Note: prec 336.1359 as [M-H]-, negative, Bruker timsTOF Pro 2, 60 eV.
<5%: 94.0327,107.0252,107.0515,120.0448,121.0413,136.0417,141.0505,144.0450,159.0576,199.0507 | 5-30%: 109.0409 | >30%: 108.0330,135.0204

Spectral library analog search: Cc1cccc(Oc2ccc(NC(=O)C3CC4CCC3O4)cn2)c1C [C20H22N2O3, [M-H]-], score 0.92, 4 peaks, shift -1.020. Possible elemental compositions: C19H19N3O3 (+1.6 ppm), C11H20F5N3O3 (+2.1 ppm), C18H24ClNO3 (-3.8 ppm), C15H23F3NO2P (+3.9 ppm), C10H24N7O2PS (-5.4 ppm); 48 CHNOPSFCl formulas within 10 ppm. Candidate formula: C19H19N3O3. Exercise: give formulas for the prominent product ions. 135.0204 C6H3N2O2-; 109.0409 C5H5N2O-; 108.0330 C5H4N2O-. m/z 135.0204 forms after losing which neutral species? C13H15NO. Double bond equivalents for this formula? 12. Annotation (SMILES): NC(=O)c1cccc(Oc2ccc(NC(=O)C3CC3C3CC3)cn2)c1.
